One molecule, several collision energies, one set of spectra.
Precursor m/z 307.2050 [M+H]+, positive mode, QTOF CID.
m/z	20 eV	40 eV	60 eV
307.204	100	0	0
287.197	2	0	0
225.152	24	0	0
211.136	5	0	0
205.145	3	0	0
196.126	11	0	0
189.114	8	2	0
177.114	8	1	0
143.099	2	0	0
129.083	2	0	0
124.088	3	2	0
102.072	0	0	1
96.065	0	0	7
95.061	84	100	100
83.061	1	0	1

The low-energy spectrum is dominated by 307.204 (C15H24FN6+), the high-energy spectrum by 95.061 (C5H7N2+).
fragments	225.152 C11H18FN4+; 196.126 C10H15FN3+; 95.061 C5H7N2+
formula	C15H23FN6
smiles	Cn1cncc1CNCC1CC(F)CN1Cc1nccn1C
